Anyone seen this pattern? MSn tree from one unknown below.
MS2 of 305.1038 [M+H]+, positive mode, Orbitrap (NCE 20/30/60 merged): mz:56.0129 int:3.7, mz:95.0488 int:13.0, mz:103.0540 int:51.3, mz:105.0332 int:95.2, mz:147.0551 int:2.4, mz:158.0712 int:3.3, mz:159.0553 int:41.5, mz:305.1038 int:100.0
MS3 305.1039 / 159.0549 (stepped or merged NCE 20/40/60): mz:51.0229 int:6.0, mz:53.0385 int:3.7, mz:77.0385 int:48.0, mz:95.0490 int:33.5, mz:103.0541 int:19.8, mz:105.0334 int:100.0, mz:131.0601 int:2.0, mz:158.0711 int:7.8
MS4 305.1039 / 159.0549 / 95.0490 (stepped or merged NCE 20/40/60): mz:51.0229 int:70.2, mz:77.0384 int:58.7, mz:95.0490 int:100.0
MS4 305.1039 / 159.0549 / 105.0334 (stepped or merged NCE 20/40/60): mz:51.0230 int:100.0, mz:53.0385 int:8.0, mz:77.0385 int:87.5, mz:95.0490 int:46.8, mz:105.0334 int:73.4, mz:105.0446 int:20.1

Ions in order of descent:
C17H13N4O2+, minus C8H6N2O gives C9H7N2O+, minus C2H2N2 gives C7H5O+
Question: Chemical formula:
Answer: C17H12N4O2
Question: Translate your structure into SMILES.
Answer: O=c1c2ccccc2ncn1Cc1nnc(-c2ccccc2)o1
